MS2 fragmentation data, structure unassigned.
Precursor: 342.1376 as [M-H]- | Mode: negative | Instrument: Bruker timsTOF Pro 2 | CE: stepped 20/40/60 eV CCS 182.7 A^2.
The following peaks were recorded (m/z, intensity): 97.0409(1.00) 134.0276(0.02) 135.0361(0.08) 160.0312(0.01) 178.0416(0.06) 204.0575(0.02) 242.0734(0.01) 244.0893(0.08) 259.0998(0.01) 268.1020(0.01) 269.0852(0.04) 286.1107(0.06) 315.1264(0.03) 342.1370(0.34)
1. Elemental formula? C17H18FN5O2
2. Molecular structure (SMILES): C1CCCC(c2noc(CC)n2)N1C(=O)c1cc(F)cc2[nH]cnc12
